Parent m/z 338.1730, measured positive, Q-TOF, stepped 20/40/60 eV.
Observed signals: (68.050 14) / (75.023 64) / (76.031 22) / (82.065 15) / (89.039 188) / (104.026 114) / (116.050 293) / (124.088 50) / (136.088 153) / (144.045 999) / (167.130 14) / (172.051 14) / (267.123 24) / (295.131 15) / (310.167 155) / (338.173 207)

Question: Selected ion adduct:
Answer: [M+H]+
Question: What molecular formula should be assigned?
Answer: C17H19N7O
Question: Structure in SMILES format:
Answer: CN(Cc1nnc(C2CC2)n1C)C(=O)c1ccc(-n2ccnn2)cc1
